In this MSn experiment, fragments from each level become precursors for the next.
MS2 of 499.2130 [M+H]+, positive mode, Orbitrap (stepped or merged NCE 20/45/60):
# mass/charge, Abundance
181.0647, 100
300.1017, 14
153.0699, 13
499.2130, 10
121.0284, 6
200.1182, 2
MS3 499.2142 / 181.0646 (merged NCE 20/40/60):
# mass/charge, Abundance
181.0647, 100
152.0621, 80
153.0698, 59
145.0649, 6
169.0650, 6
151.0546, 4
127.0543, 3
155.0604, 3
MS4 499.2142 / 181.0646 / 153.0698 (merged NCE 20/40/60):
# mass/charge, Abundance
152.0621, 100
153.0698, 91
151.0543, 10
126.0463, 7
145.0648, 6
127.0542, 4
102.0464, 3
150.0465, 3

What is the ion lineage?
C32H27N4O2+, minus C19H18N4O gives C13H9O+, minus CO gives C12H9+
formula	C32H26N4O2
smiles	Cc1nc2c([nH]1)CCN(C(=O)c1ccc(NC(=O)c3ccccc3-c3ccccc3)cc1)c1ccccc1-2
name	Conivaptan
